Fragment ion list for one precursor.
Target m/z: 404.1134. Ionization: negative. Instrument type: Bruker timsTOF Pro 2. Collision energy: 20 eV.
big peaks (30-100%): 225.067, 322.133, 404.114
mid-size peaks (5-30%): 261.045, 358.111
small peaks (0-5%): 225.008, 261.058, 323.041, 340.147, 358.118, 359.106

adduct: [M+HCOO]-
neutral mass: 359.1149
precursor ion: C18H19ClN5O4-
fragments: 358.111 C17H17ClN5O2-, 322.133 C17H16N5O2-, 261.045 C13H10ClN2O2-, 225.067 C13H9N2O2-
neutral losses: CH2O2 (formic acid from the adduct) to 358.111
formula: C17H18ClN5O2
rdbe: 11
groups: amide, alcohol, nitrile, benzene ring, piperidine, aryl chloride
smiles: Cn1cnnc1CC1(O)CCCN(C(=O)c2cc(C#N)ccc2Cl)C1
